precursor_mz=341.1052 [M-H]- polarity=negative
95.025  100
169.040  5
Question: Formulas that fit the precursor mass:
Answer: C20H14N4O2 (+2.3 ppm), C12H18N6O4S (+4.2 ppm), C25H14N2 (-9.4 ppm); 76 CHNOPSFCl formulas within 10 ppm
Question: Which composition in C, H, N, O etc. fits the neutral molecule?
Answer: C20H14N4O2
Question: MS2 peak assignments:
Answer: 169.040 C10H5N2O-; 95.025 C4H3N2O-
Question: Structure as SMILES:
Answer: c1ccc(C(=O)Nc2cccc3ncccc23)cc1Oc1cnccn1
Question: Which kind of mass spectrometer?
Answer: Bruker timsTOF Pro 2
Question: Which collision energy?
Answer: 60 eV
Question: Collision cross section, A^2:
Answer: 197.2
